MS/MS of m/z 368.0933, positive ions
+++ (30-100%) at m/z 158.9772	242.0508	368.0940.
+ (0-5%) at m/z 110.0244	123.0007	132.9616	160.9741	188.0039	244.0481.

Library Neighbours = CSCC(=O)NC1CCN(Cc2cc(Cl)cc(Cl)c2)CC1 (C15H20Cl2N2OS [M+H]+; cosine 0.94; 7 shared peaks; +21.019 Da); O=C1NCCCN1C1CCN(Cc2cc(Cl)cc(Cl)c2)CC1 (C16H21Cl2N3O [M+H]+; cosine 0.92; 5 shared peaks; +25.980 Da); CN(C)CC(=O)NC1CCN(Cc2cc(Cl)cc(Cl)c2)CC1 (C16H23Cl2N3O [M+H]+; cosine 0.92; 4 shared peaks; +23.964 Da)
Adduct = [M+H]+
Candidate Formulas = C17H19Cl2N3O2 (+1.6 ppm), C9H23Cl2N5O4S (+3.4 ppm), C20H17NO4S (-4.9 ppm), C11H19ClF4N3O2P (+5.6 ppm), C15H17N3O6S (+6.0 ppm); 128 CHNOPSFCl formulas within 10 ppm
Formula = C17H19Cl2N3O2
Precursor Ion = C17H20Cl2N3O2+
Fragments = 242.0508 C12H14Cl2N+, 158.9772 C7H5Cl2+, 123.0007 C7H4Cl+
Smiles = Cc1cc(C(=O)NC2CCN(Cc3cc(Cl)cc(Cl)c3)CC2)no1
Instrument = Bruker timsTOF Pro 2
Collision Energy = 20/40/60 eV combined
Ccs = 186.6
